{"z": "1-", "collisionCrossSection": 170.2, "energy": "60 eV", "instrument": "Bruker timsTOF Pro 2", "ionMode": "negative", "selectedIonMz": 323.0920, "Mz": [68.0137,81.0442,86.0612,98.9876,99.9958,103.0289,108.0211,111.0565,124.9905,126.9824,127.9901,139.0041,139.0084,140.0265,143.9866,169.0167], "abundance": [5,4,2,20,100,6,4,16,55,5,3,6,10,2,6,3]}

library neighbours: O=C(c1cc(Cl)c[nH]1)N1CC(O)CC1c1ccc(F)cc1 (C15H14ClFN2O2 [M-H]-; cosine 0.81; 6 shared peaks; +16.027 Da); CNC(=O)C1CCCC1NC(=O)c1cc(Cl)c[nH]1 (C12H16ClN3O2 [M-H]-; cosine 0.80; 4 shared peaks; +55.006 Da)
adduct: [M-H]-
formula: C14H17ClN4O3
groups: amide; morpholine; aryl chloride
smiles: CC(C)c1nnc(C2CN(C(=O)c3cc(Cl)c[nH]3)CCO2)o1
